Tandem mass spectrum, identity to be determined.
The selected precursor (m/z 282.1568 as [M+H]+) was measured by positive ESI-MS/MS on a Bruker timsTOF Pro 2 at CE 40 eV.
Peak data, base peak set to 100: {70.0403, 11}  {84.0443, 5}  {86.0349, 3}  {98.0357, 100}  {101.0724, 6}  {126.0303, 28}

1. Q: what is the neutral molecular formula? C12H19N5O3
2. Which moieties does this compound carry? methoxy
3. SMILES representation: COC(C)c1noc(Cn2cnn(C(C)(C)C)c2=O)n1
